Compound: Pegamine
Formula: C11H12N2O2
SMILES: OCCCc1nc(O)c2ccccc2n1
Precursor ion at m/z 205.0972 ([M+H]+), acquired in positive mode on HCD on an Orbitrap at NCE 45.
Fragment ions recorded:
68.049 5
69.033 3
92.049 5
115.054 5
120.044 13
132.044 3
142.065 4 C10H8N+
144.044 4 C9H6NO+
144.081 9
146.024 4
146.060 8
169.076 5 C11H9N2+
170.060 8 C11H8NO+
187.087 100 C11H11N2O+
188.071 6 C11H10NO2+
205.097 4 C11H13N2O2+
